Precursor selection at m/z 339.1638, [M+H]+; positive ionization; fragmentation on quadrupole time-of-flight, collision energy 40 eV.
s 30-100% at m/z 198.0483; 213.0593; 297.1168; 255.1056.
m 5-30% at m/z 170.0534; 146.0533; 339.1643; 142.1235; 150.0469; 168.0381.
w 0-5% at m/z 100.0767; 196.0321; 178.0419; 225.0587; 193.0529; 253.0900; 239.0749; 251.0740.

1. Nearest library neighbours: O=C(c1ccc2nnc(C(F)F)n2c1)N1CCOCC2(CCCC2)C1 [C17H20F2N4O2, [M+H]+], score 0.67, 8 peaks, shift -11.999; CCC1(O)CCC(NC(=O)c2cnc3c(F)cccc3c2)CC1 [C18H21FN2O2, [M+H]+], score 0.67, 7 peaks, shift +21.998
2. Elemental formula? C16H20F2N4O2
3. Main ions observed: 297.1168 C13H15F2N4O2+; 213.0593 C8H7F2N4O+; 198.0483 C8H6F2N3O+
4. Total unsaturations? 8
5. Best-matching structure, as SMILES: CC(C)N(C(=O)c1ccc2nnc(C(F)F)n2c1)C1CCOCC1
